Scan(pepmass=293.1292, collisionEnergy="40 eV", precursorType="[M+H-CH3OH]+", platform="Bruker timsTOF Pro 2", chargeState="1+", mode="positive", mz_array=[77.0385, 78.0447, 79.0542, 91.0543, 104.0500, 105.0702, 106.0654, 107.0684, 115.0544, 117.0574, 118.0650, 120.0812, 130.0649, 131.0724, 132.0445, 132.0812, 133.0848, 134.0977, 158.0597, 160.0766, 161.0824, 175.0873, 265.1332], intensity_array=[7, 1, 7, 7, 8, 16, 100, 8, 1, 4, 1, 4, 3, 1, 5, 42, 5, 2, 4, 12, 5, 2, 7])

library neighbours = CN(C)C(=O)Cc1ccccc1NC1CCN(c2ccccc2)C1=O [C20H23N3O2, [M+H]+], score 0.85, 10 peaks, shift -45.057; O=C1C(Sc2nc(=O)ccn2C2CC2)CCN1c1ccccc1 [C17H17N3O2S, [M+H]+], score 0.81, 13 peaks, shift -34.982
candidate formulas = C19H20N2O3 (+2.3 ppm), C16H27ClF2S (-2.7 ppm), C16H24N2O3S (-8.1 ppm), C17H19F3N2O (+9.8 ppm); 42 CHNOPSFCl formulas within 10 ppm
formula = C19H20N2O3
fragments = 160.0766 C10H10NO+, 132.0812 C9H10N+, 106.0654 C7H8N+, 105.0702 C8H9+, 104.0500 C7H6N+
smiles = COC(C(=O)NC1CCN(c2ccccc2)C1=O)c1ccccc1
